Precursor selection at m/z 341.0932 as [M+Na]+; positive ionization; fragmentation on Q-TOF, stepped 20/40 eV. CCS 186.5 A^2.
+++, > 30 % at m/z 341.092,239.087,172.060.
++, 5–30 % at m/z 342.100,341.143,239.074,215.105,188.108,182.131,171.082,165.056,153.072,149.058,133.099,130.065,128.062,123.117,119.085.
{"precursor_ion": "C16H18N2NaO3S+", "formula": "C16H18N2O3S", "smiles": "c12cccnc1OC(C)CN2S(=O)(=O)c1ccc(C)cc1C"}
